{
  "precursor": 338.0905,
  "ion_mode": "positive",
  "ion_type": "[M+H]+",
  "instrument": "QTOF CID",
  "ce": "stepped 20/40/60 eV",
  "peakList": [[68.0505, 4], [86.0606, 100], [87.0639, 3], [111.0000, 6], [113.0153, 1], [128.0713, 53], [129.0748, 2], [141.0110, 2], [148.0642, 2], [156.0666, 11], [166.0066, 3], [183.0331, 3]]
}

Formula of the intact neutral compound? C15H16ClN3O4
Candidate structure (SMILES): CC(=O)N1CC(O)CC1c1nc(COc2ccc(Cl)cc2)no1
